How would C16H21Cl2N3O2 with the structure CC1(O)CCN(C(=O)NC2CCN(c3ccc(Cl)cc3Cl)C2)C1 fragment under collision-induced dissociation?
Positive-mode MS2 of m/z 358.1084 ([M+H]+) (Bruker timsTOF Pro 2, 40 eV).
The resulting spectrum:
strong (>30%): 84.0809 [C5H10N+] 214.0190 [C10H10Cl2N+] 257.0254 [C11H11Cl2N2O+]
medium (5-30%): 128.0712 [C6H10NO2+] 171.9724 [C7H4Cl2N+] 212.0038 [C10H8Cl2N+] 228.9938 [C9H7Cl2N2O+]
weak (<5%): 102.0917 [C5H12NO+] 173.9880 [C7H6Cl2N+] 197.1297 [C10H17N2O2+]
CCS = 184.1
